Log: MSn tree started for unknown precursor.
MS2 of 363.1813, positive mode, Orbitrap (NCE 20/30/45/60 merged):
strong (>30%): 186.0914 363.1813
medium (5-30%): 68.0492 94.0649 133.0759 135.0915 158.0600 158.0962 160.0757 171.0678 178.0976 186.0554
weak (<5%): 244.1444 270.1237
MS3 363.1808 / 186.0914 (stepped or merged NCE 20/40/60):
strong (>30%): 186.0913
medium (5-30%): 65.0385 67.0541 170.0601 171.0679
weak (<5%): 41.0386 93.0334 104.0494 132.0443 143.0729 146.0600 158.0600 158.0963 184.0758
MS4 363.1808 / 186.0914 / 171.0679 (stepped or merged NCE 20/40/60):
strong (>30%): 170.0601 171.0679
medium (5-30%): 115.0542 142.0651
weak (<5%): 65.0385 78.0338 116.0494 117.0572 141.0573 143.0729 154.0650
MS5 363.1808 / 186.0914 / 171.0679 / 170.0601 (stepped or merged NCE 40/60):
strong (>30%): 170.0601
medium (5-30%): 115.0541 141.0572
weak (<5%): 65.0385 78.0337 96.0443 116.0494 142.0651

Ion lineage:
C21H23N4O2+, minus C9H11N3O gives C12H12NO+, minus CH3 gives C11H9NO+, minus H gives C11H8NO+
ADDUCT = [M+H]+
FORMULA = C21H22N4O2
SMILES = O=C(c1cc(C)nc(C2CC2)n1)N1CCCC(c2nc3ccccc3o2)C1
